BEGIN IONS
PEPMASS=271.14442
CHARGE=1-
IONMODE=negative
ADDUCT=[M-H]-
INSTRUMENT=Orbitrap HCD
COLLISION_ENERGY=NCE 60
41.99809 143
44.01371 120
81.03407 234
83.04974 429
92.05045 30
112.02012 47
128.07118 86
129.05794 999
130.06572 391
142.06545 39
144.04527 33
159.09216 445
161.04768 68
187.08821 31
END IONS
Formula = C16H20N2O2
Groups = amide; alcohol; benzene ring; indole
Smiles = O=C(NCCc1ccc2[nH]ccc2c1)C1(O)CCCC1
